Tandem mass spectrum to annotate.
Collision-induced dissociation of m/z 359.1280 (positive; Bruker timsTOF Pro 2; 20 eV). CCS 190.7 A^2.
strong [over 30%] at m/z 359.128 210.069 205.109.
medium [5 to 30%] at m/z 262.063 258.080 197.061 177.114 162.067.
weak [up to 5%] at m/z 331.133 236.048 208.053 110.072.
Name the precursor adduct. [M+H]+
State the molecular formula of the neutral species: C18H19ClN4O2
Structure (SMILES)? o1nc(-c2cnn(C)c2)cc1CN1CCOC(c2ccccc2Cl)C1
Chemical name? 2-(2-chlorophenyl)-4-{[3-(1-methyl-1H-pyrazol-4-yl)-1,2-oxazol-5-yl]methyl}morpholine
